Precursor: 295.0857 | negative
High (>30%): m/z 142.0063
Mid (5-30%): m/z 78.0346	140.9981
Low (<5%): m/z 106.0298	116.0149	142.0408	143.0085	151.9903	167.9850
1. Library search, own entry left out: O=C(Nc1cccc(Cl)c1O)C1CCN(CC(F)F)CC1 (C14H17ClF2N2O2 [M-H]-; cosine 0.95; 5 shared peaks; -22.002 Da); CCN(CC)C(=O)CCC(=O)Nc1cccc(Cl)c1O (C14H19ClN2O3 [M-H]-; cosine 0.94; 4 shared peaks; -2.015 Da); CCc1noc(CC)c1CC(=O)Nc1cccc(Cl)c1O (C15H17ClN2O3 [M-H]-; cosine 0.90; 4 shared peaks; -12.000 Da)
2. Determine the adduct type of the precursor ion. [M-H]-
3. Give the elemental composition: C14H17ClN2O3
4. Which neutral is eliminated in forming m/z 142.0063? C8H11NO2
5. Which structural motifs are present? amide; lactam; phenol; benzene ring; aryl chloride
6. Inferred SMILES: CCC1CC(C(=O)Nc2cccc(Cl)c2O)CC(=O)N1
7. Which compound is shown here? N-(3-chloro-2-hydroxyphenyl)-2-ethyl-6-oxopiperidine-4-carboxamide
8. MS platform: Bruker timsTOF Pro 2
9. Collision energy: 60 eV
10. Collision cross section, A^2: 172.2
